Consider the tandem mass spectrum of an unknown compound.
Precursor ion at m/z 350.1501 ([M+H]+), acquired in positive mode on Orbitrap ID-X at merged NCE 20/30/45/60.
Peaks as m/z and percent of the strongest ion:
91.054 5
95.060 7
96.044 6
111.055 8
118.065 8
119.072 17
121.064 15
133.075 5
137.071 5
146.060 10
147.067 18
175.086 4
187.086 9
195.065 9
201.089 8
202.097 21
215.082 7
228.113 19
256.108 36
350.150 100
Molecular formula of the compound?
C20H19N3O3
Tentative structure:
Cc1ccc(Oc2ccc(NC(=O)C(C)Oc3ccccc3)cc2)nn1
